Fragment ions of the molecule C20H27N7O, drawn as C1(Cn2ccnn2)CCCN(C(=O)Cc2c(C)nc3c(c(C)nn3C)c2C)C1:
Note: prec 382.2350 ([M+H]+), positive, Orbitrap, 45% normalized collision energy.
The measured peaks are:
HIGH: [188.1181]
MID: [98.0963	189.1259	216.1132]
LOW: [44.0495]
